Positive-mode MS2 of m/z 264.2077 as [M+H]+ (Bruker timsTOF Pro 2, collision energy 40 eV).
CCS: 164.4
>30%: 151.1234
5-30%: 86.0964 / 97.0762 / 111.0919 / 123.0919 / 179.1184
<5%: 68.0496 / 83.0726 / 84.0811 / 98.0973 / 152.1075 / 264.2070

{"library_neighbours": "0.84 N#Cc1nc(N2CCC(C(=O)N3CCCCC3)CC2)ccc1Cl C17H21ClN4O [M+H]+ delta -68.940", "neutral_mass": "263.1998", "candidate_formulas": "C12H26FN3O2 (-1.8 ppm), C15H25N3O (+2.5 ppm), C13H30NO2P (-3.8 ppm); 5 CHNOPSFCl formulas within 10 ppm", "formula": "C15H25N3O", "groups": "amide; tertiary amine; nitrile; piperidine", "smiles": "N#CCCCN1CCC(C(=O)N2CCCCC2)CC1"}
